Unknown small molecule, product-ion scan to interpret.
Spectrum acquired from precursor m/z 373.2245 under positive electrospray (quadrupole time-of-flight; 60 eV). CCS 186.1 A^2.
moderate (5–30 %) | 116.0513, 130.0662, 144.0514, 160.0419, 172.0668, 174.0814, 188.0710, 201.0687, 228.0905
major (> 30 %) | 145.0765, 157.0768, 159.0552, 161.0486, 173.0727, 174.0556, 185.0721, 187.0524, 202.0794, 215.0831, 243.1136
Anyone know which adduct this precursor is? [M+H]+. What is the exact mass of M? 372.2161. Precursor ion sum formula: C20H29N4O3+. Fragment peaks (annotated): 243.1136 C14H15N2O2+, 185.0721 C11H9N2O+, 173.0727 C10H9N2O+, 157.0768 C10H9N2+, 145.0765 C9H9N2+. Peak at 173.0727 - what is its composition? C10H9N2O+. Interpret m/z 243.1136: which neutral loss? C6H14N2O. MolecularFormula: C20H28N4O3. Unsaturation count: 9. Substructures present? secondary amine, tertiary amine, benzene ring, morpholine, pyrazole. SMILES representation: CN1CCOC(CNCc2cn(C)nc2-c2ccc3c(c2)OCCCO3)C1.
